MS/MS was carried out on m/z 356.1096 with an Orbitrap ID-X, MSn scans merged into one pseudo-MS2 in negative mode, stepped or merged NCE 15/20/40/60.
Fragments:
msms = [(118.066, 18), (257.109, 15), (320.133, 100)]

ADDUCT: [M+Cl]-
CANDIDATE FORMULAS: C15H17F2N5O (+0.3 ppm), C10H23N7OS2 (-1.1 ppm), C14H24FNO4S (-2.5 ppm), C13H22F2N3O2P (-4.9 ppm); 15 CHNOPSFCl formulas within 5 ppm
FORMULA: C15H17F2N5O
NEUTRAL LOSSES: ClH (hydrogen chloride) to 320.133
GROUPS: amide; benzene ring
SMILES: O=C(Nc1cccc(Cc2nn[nH]n2)c1)C1CCCC(F)(F)C1
